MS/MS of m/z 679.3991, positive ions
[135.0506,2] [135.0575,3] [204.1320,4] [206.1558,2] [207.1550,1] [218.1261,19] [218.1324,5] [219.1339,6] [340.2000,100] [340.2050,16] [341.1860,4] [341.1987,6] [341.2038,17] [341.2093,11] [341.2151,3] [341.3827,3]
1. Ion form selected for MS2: [2M+H]+
2. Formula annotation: C20H25N3O2
3. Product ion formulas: 340.2000 C20H26N3O2+
4. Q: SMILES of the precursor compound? CCc1ncncc1C(=O)N1CCC(Oc2ccc(C)c(C)c2)CC1
5. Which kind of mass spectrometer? Bruker timsTOF Pro 2
6. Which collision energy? 40 eV
